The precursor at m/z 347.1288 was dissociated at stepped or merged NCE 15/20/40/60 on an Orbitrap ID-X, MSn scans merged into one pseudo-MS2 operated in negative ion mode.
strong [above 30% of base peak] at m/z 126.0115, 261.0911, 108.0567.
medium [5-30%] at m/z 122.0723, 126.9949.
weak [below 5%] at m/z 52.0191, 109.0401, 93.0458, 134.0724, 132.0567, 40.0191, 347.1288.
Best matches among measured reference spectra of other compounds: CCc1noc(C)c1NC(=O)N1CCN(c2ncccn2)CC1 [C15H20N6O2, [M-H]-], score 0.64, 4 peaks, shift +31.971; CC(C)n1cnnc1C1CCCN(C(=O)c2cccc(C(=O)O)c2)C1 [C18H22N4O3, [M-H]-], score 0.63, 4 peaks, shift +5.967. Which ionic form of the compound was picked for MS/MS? [M-H]-. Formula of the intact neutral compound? C17H21ClN4O2. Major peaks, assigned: 126.9949 C6H4ClO-; 122.0723 C6H8N3-; 108.0567 C5H6N3-. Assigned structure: Cc1ccc(NCCNC(=O)C(C)(C)Oc2ccc(Cl)cc2)nn1.
